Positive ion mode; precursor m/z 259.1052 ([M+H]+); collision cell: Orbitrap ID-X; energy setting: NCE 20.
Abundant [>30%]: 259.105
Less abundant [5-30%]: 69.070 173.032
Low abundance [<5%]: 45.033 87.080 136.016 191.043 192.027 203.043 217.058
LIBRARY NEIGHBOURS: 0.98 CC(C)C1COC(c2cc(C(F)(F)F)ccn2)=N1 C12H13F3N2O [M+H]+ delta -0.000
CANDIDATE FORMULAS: C12H13F3N2O (-0.3 ppm), C7H19N2O6P (-0.6 ppm), C7H11FN8O2 (-3.8 ppm), C9H20ClFN2OS (+4.0 ppm), C9H14F4N2O2 (-4.7 ppm); 12 CHNOPSFCl formulas within 5 ppm
FORMULA: C12H13F3N2O
SMILES: CC(C)C1COC(c2ccc(C(F)(F)F)cn2)=N1
